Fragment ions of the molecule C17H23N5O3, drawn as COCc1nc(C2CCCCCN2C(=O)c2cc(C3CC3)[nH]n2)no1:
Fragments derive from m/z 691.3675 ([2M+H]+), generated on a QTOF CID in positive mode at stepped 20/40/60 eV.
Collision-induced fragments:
- dominant, over 30%: 232.145 [C13H18N3O+]; 346.187 [C17H24N5O3+]
- intermediate, 5 to 30%: 98.097 [C6H12N+]; 135.056 [C7H7N2O+]
- minor, up to 5%: 257.140
